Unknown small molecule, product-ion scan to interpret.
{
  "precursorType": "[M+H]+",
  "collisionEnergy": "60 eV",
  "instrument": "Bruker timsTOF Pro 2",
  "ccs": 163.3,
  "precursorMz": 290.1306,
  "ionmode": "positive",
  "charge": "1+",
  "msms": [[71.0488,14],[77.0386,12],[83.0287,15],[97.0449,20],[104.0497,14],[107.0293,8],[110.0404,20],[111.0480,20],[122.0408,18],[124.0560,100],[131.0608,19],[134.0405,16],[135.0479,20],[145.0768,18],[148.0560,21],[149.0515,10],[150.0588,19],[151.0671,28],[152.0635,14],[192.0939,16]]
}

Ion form [M+H]+; neutral M computed as 290.1306 - 1.0073 = 289.1233.
Taking C15H16FN3O2 from the 25 candidates at 10 ppm (+2.3 ppm error, RDBE 9).
Fragment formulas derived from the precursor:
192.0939 C10H11FN3+, loss of C5H6O2
97.0449 C6H6F+, loss of C9H11N3O2
77.0386 C6H5+, loss of C9H12FN3O2; phenyl
71.0488 C4H7O+, loss of C11H10FN3O
Fragmentation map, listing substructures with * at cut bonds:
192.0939 *Nc1cc(C)nn1-c1ccccc1F
97.0449 *c1ccccc1F
77.0386 *c1ccccc1*
71.0488 *C1CCCO1
Final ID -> Cc1cc(NC(=O)C2CCCO2)n(-c2ccccc2F)n1 | C15H16FN3O2
